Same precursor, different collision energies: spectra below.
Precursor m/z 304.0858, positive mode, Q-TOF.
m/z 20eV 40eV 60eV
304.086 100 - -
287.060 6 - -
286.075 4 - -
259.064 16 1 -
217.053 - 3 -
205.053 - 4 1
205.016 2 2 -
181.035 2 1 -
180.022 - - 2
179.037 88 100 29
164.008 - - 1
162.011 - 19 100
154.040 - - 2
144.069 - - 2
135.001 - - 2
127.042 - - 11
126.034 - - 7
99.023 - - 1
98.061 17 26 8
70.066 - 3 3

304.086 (C15H15ClN3O2+) rules the low-energy spectrum, and 162.011 (C9H5ClN+) rules the high-energy one.
Adduct:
[M+H]+
Assigned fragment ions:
259.064 C14H12ClN2O+, 179.037 C9H8ClN2+, 162.011 C9H5ClN+, 127.042 C9H5N+, 98.061 C5H8NO+
So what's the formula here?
C15H14ClN3O2
Q: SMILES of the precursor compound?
n1c(NC(=O)C2CCCC(=O)N2)ccc2ccc(Cl)cc12
